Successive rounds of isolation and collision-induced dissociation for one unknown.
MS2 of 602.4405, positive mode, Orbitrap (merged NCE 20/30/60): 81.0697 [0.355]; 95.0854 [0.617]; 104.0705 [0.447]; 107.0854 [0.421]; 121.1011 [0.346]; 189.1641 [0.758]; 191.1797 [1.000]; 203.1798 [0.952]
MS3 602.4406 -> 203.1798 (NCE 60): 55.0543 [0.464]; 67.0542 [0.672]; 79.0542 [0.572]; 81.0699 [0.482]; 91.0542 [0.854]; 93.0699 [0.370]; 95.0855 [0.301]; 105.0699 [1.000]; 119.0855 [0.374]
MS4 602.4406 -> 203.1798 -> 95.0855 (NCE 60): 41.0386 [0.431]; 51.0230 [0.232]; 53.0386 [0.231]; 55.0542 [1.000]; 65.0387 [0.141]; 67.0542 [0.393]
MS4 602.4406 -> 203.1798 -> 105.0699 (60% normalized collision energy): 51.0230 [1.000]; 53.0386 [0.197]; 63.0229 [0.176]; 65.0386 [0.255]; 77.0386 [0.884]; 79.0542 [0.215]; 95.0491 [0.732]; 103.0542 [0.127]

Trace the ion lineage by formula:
C36H60NO6+ -(C21H37NO6)-> C15H23+ -(C8H12)-> C7H11+
C36H60NO6+ -(C21H37NO6)-> C15H23+ -(C7H14)-> C8H9+
{"adduct": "[M+H]+", "formula": "C36H59NO6", "smiles": "O(C(C)=O)C1CCC2(C)C(CCC3(C)C2CCC2C4C(C(=C)C)CCC4(C(=O)OCC(N)(CO)CO)CCC23C)C1(C)C"}
